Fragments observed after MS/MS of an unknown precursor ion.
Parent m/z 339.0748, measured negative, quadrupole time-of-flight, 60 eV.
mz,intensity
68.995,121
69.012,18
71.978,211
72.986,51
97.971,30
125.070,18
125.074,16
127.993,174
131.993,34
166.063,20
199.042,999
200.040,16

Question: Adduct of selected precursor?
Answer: [M-H]-
Question: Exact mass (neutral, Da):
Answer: 340.0817
Question: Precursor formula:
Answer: C11H14F3N4O3S-
Question: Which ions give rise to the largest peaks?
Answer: 131.993 C4H3FNOS-; 127.993 C3H2N3OS-; 68.995 CF3-
Question: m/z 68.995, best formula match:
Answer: CF3-
Question: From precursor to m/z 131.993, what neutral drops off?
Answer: C7H11F2N3O2
Question: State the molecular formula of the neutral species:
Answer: C11H15F3N4O3S
Question: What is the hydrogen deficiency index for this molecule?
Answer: 5
Question: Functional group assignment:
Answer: amide; thioether; trifluoromethyl
Question: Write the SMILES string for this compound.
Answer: O=C(CSc1n[nH]c(=O)n1CC1CCCO1)NCC(F)(F)F
